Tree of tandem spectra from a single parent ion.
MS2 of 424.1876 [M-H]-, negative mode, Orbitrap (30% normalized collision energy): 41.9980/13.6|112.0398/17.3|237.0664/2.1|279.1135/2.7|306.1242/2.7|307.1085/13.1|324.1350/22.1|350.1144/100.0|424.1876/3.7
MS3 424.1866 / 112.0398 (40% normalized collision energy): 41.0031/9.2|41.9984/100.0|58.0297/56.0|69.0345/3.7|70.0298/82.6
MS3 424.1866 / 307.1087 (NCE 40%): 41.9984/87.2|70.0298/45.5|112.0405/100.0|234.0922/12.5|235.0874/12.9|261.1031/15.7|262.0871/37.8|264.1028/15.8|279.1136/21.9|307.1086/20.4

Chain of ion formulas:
C23H26N3O5-, minus C18H20N2O3 gives C5H6NO2-
C23H26N3O5-, minus C5H11NO2 gives C18H15N2O3-
{"formula": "C23H27N3O5", "smiles": "CC(C)(C)OC(=O)NCCCC#Cc1cccc2c1CN(C1CCC(=O)NC1=O)C2=O", "name": "tert-Butyl (5-(2-(2,6-dioxopiperidin-3-yl)-1-oxoisoindolin-4-yl)pent-4-yn-1-yl)carbamate"}
